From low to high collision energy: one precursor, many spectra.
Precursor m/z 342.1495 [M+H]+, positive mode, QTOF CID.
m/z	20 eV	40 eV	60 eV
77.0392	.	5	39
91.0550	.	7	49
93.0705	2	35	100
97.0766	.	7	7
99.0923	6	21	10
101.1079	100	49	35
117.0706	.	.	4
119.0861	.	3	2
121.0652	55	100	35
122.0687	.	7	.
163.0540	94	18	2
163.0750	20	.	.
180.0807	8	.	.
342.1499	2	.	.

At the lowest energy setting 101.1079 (C5H13N2+) is the base peak; at the highest, 93.0705 (C7H9+) is.
Fragments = 163.0750 C10H11O2+, 121.0652 C8H9O+, 101.1079 C5H13N2+, 99.0923 C5H11N2+, 93.0705 C7H9+, 91.0550 C7H7+, 77.0392 C6H5+
Formula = C15H23N3O4S
Smiles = Cc1ccc(C(CC(=O)O)NS(=O)(=O)N2CCN(C)CC2)cc1
